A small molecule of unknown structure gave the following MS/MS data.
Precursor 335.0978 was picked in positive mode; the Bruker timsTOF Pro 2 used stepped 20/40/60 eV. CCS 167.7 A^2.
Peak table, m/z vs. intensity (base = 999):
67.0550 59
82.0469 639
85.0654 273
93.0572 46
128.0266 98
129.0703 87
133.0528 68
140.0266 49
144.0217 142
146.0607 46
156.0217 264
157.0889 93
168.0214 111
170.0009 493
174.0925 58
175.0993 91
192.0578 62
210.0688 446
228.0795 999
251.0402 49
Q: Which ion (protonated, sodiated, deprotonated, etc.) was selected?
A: [M+H]+
Q: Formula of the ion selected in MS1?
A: C14H18ClF2N2O3+
Q: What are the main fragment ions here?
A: 168.0214 C8H7ClNO+; 85.0654 C5H9O+; 82.0469 C2H6F2N+
Q: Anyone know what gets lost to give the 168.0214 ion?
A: C6H11F2NO2
Q: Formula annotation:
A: C14H17ClF2N2O3
Q: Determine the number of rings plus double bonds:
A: 6
Q: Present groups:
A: urea; benzene ring; aryl chloride
Q: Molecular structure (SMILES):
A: O=C(NCC(F)F)Nc1cc(Cl)ccc1OCC1CCOC1
